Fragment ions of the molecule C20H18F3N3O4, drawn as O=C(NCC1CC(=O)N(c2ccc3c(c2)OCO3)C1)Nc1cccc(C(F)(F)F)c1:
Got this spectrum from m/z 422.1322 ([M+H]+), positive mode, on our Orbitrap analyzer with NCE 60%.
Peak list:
strong (>30%): 162.0524 [C7H7F3N+] 137.0471 [C7H7NO2+] 231.0766 [C12H11N2O3+] 98.0599 [C5H8NO+] 150.0548 [C8H8NO2+] 203.0814 [C11H11N2O2+]
medium (5-30%): 261.0870 [C13H13N2O4+] 218.0814 [C12H12NO3+] 188.0706 [C11H10NO2+] 96.0442 [C5H6NO+] 55.0178 [C3H3O+] 132.0806 [C9H10N+] 55.0541 [C4H7+] 160.0755 [C10H10NO+] 124.0391 [C6H6NO2+] 216.0656 [C12H10NO3+]
